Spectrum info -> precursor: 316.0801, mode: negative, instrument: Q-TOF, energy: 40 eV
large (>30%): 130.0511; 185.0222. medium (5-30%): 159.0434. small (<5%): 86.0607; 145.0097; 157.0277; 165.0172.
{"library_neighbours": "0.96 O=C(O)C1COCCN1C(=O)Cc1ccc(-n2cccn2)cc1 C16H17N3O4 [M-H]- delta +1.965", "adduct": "[M-H]-", "neutral_mass": "317.0875", "candidate_formulas": "C14H14F3NO4 (-0.4 ppm), C10H19ClF2N3O2P (+0.7 ppm), C17H16FNO2S (-3.8 ppm), C7H17F2N7OS2 (-9.6 ppm); 57 CHNOPSFCl formulas within 10 ppm", "formula": "C14H14F3NO4", "name": "4-{2-[4-(trifluoromethyl)phenyl]acetyl}morpholine-3-carboxylic acid", "smiles": "C1OCCN(C(=O)Cc2ccc(C(F)(F)F)cc2)C1C(=O)O"}
